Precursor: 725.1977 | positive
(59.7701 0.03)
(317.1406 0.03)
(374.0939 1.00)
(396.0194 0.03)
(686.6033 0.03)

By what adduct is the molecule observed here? [2M+Na]+. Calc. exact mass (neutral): 351.1041. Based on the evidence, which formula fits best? C19H17N3O2S. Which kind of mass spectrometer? Bruker timsTOF Pro 2. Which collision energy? 60 eV. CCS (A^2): 288.3.
